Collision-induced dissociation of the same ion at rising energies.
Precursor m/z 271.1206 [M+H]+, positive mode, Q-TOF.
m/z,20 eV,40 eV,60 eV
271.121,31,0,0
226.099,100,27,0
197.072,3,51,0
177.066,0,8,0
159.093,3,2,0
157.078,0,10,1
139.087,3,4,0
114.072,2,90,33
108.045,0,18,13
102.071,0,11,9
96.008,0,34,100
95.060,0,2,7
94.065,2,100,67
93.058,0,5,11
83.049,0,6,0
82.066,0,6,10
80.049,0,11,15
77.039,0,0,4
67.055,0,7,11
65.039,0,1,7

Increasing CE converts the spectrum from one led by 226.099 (C10H13FN3O2+) to one led by 96.008 (C4H2NO2+).
Q: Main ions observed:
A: 226.099 C10H13FN3O2+, 197.072 C9H10FN2O2+, 157.078 C7H10FN2O+, 114.072 C6H9FN+, 108.045 C6H6NO+, 102.071 C5H9FN+, 96.008 C4H2NO2+, 94.065 C6H8N+
Q: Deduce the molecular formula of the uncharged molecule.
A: C11H15FN4O3
Q: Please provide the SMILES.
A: C1(CNC(=O)c2ccon2)CC(F)CN1CC(N)=O
